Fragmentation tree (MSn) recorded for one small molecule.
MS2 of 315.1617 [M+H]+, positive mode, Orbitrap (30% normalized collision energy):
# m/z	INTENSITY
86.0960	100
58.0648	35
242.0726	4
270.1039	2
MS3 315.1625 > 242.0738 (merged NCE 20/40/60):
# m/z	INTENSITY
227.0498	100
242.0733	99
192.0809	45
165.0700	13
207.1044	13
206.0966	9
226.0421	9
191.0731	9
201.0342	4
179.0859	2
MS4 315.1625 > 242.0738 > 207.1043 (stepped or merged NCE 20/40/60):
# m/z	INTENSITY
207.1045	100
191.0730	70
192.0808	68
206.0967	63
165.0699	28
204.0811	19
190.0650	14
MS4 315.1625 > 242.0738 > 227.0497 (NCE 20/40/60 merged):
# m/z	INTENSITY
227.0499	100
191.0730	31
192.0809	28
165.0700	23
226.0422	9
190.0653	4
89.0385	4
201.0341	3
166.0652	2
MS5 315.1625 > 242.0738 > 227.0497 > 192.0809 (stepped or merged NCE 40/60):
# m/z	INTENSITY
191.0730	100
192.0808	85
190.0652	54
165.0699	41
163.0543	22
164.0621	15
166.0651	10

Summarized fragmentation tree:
C19H24ClN2+ -(C4H11N)-> C15H13ClN+ -(Cl)-> C15H13N+
C19H24ClN2+ -(C4H11N)-> C15H13ClN+ -(CH3)-> C14H10ClN+ -(Cl)-> C14H10N+
{"formula": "C19H23ClN2", "class": "Dibenzazepines", "name": "clomipramine", "smiles": "CN(C)CCCN1c2ccccc2CCc2ccc(Cl)cc21"}
